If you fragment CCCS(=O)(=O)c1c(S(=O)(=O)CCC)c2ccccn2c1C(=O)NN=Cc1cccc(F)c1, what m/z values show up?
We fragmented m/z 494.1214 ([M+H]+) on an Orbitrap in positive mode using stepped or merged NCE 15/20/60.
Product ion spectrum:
strong (>30%): 208.006 314.015 [C12H12NO5S2+] 356.062 [C15H18NO5S2+]
medium (5-30%): 117.057 132.044 [C8H6NO+] 144.044 164.016 176.034 223.066 227.978 250.053 [C12H12NO3S+] 330.083 [C14H20NO4S2+]
